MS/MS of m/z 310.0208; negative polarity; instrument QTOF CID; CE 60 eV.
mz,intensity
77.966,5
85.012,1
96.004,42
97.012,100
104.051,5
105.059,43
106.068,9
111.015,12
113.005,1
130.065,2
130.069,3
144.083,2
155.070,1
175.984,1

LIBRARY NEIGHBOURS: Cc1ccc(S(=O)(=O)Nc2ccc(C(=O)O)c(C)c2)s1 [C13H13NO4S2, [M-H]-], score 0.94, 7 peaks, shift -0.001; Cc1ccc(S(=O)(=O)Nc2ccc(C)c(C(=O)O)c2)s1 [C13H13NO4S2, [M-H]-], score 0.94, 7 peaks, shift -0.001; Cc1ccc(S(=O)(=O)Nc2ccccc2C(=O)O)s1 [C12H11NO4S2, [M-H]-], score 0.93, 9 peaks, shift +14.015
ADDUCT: [M-H]-
FORMULA: C13H13NO4S2
PRECURSOR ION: C13H12NO4S2-
SMILES: O=C(O)c1cc(C)ccc1NS(=O)(=O)c1ccc(C)s1
NAME: 5-methyl-2-(5-methylthiophene-2-sulfonamido)benzoic acid
